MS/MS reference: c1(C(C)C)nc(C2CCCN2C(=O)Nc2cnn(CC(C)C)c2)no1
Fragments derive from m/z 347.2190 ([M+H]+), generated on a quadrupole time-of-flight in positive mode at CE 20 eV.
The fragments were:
strong (>30%): 208.1088 [C10H14N3O2+] 347.2193 [C17H27N6O2+] 182.1296 [C9H16N3O+] 70.0656 [C4H8N+]
medium (5-30%): 166.0983 [C8H12N3O+] 235.1555 [C12H19N4O+] 138.0671 [C6H8N3O+]
weak (<5%): 110.0356 [C4H4N3O+]
